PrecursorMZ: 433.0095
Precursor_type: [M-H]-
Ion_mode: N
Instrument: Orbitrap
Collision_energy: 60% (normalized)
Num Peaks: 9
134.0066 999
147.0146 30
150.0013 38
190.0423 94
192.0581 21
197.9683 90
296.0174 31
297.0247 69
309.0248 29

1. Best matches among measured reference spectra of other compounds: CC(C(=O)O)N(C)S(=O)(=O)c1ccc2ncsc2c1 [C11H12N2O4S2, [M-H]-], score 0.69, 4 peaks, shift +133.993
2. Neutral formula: C19H15ClN2O4S2
3. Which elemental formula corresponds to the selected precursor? C19H14ClN2O4S2-
4. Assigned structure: c12ccc(Cl)cc1cc(CCCC(=O)O)n2S(=O)(=O)c1ccc2ncsc2c1
5. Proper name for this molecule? Lanifibranor
